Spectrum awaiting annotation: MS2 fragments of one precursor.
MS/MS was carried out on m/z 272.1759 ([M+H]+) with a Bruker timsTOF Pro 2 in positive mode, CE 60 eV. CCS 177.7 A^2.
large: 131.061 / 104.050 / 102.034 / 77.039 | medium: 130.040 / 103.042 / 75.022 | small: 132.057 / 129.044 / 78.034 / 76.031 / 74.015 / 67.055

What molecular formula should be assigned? C16H21N3O. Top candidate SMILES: C1CCC(C)CC1NC(=O)CNc1ccc(C#N)cc1.
